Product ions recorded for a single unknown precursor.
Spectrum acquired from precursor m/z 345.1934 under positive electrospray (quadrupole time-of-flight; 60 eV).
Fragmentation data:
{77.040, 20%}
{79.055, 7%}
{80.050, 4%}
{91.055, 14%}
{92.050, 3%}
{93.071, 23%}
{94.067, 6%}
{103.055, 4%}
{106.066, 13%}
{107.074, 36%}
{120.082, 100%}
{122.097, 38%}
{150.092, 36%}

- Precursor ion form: [M+H]+
- Mass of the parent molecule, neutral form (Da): 344.1848
- Peak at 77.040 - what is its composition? C6H5+
- State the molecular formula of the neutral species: C18H24N4O3
- What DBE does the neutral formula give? 9
- Please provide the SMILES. COc1nc(C)cc(C)c1CN1CC2COCC2(c2nnc(C)o2)C1
